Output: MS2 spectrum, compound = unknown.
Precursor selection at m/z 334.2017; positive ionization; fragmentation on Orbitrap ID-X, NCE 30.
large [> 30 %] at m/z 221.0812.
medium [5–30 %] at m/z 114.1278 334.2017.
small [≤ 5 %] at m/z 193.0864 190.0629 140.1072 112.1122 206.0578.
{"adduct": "[M+H]+", "neutral_mass": "333.1940", "precursor_ion": "C19H28NO4+", "fragments": "221.0812 C12H13O4+; 193.0864 C11H13O3+; 190.0629 C11H10O3+; 114.1278 C7H16N+", "formula": "C19H27NO4", "rdbe": "7", "class": "Phenylpropanoids and polyketides > Cinnamic acids and derivatives", "groups": "amide; methoxy; benzene ring; long alkyl chain", "name": "Cinoctramide", "smiles": "COc1cc(C=CC(=O)N2CCCCCCC2)cc(OC)c1OC"}
